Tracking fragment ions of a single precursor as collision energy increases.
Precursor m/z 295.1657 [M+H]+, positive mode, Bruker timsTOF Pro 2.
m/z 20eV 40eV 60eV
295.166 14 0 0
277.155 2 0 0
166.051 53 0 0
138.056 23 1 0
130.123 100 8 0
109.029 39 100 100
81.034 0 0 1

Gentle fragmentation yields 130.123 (C7H16NO+) as the main ion, while stronger fragmentation makes 109.029 (C6H5O2+) the main ion.
Formula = C15H22N2O4
Smiles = c1(C)occc1C(=O)NCC(=O)N(CC)CC1CCOC1
Name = N-ethyl-2-[(2-methylfuran-3-yl)formamido]-N-[(oxolan-3-yl)methyl]acetamide
